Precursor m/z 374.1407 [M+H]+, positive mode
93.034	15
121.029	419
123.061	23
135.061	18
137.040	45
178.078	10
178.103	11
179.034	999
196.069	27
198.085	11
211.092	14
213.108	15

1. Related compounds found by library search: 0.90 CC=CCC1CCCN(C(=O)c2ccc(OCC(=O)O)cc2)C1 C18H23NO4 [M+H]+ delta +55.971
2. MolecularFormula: C20H20FNO5
3. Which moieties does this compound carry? carboxylic acid, amide, benzene ring, morpholine, aryl fluoride
4. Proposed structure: Cc1cc(C2CN(C(=O)c3ccc(OCC(=O)O)cc3)CCO2)ccc1F
5. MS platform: Bruker timsTOF Pro 2
6. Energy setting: 40 eV
7. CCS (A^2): 193.9
